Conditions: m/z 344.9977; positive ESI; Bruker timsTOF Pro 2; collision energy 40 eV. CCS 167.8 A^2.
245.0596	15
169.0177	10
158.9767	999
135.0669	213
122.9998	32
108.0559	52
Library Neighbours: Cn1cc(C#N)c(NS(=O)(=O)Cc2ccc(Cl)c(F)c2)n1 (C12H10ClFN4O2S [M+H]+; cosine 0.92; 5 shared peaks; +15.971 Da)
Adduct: [M+H]+
Formula: C12H10Cl2N4O2S
Fragments: 158.9767 C7H5Cl2+; 122.9998 C7H4Cl+; 108.0559 C5H6N3+
Smiles: n1(C)cc(C#N)c(NS(=O)(=O)Cc2ccc(Cl)cc2Cl)n1
Name: N-(4-cyano-1-methyl-1H-pyrazol-3-yl)-1-(2,4-dichlorophenyl)methanesulfonamide
